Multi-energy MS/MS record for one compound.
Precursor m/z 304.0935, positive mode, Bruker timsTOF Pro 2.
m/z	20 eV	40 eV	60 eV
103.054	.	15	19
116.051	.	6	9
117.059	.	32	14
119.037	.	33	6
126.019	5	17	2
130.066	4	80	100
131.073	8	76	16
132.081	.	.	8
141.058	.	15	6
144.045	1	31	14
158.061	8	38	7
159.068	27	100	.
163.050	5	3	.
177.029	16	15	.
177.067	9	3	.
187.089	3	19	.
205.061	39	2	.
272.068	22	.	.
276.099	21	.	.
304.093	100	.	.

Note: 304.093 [C14H14N3O5+] is the top peak at low CE, replaced by 130.066 [C9H8N+] once the energy is high.
{"adduct": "[M+H]+", "fragments": "276.099 C13H14N3O4+, 272.068 C13H10N3O4+, 205.061 C10H9N2O3+, 187.089 C11H11N2O+, 177.029 C8H5N2O3+, 159.068 C10H9NO+, 158.061 C10H8NO+, 144.045 C9H6NO+", "formula": "C14H13N3O5", "smiles": "COc1cc(C(=O)N2CCCc3ccc([N+](=O)[O-])cc32)on1", "name": "1-(3-methoxy-1,2-oxazole-5-carbonyl)-7-nitro-1,2,3,4-tetrahydroquinoline"}
